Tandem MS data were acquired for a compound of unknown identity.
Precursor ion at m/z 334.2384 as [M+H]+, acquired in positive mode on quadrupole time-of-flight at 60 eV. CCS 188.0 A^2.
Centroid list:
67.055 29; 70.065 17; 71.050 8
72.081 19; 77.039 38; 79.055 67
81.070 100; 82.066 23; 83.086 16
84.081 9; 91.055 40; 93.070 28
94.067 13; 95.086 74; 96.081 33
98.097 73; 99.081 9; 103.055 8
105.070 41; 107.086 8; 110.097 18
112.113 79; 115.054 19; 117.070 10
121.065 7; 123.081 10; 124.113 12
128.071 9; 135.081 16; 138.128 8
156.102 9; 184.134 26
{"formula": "C20H31NO3", "smiles": "C(COc1ccc(C(C)C)c(C)c1)N1CCCC(CC(=O)O)CC1"}
